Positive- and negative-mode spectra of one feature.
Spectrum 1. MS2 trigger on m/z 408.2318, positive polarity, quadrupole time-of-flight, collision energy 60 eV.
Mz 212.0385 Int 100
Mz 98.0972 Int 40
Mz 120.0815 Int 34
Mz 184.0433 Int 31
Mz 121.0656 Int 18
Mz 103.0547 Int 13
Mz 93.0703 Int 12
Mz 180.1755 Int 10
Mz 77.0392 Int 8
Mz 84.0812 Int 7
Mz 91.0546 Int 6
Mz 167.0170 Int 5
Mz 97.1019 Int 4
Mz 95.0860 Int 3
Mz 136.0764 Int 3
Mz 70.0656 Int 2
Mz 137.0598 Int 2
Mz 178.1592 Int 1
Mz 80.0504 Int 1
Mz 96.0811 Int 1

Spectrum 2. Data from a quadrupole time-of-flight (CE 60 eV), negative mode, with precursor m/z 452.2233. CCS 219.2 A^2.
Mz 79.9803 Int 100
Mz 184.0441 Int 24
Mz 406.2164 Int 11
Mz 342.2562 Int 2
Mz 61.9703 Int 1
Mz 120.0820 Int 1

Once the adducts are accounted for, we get 407.2245 from 408.2318 as [M+H]+; 407.2251 from 452.2233 as [M+HCOO]-.
1. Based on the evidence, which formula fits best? C21H33N3O3S
2. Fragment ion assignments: from the [M+H]+ precursor, 212.0385 C9H10NO3S+; 184.0433 C8H10NO2S+; 120.0815 C8H10N+; 103.0547 C8H7+; 98.0972 C6H12N+
3. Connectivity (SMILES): C(C1CCCCC1)N1CCC(NC(=O)c2cc(S(N)(=O)=O)cc(C)c2C)CC1
4. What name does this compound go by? N-[1-(cyclohexylmethyl)piperidin-4-yl]-2,3-dimethyl-5-sulfamoylbenzamide
